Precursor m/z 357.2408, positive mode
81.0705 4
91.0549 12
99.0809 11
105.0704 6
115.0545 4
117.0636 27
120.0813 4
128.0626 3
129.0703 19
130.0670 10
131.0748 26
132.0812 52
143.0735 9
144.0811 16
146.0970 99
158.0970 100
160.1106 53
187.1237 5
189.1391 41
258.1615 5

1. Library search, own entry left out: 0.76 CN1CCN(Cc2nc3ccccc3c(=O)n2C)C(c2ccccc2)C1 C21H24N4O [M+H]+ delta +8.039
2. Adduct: [M+H]+
3. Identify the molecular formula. C19H28N6O
4. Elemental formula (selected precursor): C19H29N6O+
5. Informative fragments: 91.0549 = benzyl/tropylium
6. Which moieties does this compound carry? secondary amine, tertiary amine, benzene ring, pyrrolidine
7. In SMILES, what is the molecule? CN1CCC(NCc2nnnn2CC2CCOCC2)C1c1ccccc1
8. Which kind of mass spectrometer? Bruker timsTOF Pro 2
9. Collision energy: 40 eV
10. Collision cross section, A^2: 190.6
